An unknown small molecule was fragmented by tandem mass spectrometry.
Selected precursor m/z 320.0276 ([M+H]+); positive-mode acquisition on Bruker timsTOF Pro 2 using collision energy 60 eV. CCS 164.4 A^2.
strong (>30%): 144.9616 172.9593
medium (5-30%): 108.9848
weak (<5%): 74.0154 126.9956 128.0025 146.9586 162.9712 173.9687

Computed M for [M+H]+: 320.0276 - 1.0073 = 319.0203
Accurate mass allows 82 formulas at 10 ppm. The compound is C13H15Cl2NO2S (+0.8 ppm, 6 rings plus double bonds).
MS2 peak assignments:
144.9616 C6H3Cl2+, loss of C7H13NO2S
108.9848 C6H2Cl+, loss of C7H14ClNO2S
Pieces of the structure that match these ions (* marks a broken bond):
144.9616 *c1ccc(Cl)cc1Cl
The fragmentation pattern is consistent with c1(Cl)cc(Cl)ccc1C(=O)N1CCC(C)S(=O)CC1, formula C13H15Cl2NO2S.
Positional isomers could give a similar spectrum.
